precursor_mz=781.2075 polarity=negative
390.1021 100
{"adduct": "[2M-H]-", "formula": "C19H21NO6S", "precursor_ion": "C38H41N2O12S2-", "rdbe": "10", "instrument": "Bruker timsTOF Pro 2", "collision_energy": "20 eV", "ccs": "258.7"}
